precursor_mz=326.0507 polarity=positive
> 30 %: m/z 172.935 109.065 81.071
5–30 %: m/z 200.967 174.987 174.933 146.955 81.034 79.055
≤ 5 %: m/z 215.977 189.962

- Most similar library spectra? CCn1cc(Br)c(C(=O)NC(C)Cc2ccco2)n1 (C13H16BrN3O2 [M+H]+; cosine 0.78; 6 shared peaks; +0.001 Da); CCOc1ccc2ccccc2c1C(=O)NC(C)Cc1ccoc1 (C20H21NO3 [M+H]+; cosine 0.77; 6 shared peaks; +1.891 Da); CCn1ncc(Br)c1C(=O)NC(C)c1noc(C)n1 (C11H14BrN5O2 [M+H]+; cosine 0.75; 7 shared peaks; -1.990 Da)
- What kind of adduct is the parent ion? [M+H]+
- What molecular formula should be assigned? C13H16BrN3O2
- For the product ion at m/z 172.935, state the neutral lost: C9H15NO
- Structure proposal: CCn1ncc(Br)c1C(=O)NC(C)Cc1ccco1
- MS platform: Bruker timsTOF Pro 2
- CE: 40 eV
- Collision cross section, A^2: 165.3
